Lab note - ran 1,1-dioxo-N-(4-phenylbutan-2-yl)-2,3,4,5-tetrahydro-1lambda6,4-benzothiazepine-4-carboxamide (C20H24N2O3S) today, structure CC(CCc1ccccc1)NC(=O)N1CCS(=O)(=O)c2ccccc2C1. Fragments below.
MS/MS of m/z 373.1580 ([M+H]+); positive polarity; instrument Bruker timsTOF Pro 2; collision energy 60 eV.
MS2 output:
169.033;100 [C8H9O2S+]
91.055;78 [C7H7+]
198.059;23 [C9H12NO2S+]
107.050;21
109.011;20 [C6H5S+]
137.006;17 [C7H5OS+]
155.017;10 [C7H7O2S+]
77.039;7 [C6H5+]
111.027;5 [C6H7S+]
78.048;2 [C6H6+]
CCS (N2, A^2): 179.6
